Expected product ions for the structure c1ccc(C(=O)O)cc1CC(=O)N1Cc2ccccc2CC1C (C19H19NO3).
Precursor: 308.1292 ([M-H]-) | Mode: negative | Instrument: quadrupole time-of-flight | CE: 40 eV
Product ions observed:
above 30% of base peak:
117.035, 91.055
5-30%:
144.082, 146.098
below 5%:
119.050, 195.119, 130.065
